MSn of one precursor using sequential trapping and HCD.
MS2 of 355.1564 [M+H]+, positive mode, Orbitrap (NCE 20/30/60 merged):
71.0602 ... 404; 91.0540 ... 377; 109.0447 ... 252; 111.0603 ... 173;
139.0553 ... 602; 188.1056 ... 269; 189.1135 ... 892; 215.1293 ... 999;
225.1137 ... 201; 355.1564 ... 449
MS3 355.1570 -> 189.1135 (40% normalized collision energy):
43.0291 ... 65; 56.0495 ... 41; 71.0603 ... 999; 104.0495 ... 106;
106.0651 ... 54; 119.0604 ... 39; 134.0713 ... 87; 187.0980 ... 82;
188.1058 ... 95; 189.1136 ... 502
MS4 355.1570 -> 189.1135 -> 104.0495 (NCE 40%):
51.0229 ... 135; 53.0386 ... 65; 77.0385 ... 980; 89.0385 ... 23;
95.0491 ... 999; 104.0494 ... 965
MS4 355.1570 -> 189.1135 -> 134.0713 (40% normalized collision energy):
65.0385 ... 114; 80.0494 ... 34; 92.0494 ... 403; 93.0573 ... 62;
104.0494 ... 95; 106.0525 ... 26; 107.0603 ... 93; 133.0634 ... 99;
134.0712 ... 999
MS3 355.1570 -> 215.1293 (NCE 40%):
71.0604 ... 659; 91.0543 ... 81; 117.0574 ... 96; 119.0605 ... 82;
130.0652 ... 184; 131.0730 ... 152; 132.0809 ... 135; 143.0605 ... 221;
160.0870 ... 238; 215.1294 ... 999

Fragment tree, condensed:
C19H20FN4O2+ -(C9H7FO2)-> C10H13N4+ -(C3H7N3)-> C7H6N+
C19H20FN4O2+ -(C9H7FO2)-> C10H13N4+ -(C3H5N)-> C7H8N3+
C19H20FN4O2+ -(C7H5FO2)-> C12H15N4+
1. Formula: C19H19FN4O2
2. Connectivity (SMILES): CCc1nc(-c2ccccc2NC(=O)C(C)Oc2ccccc2F)n[nH]1
